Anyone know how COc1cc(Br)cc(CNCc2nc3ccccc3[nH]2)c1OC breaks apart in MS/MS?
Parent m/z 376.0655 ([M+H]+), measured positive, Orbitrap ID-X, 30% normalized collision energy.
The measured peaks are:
213.9623 100
228.9857 88 C9H10BrO2+
119.0602 42 C7H7N2+
280.1206 41 C17H16N2O2+
131.0602 23 C8H7N2+
249.1020 9 C16H13N2O+
216.9858 5 C8H10BrO2+
359.0387 4 C17H16BrN2O2+
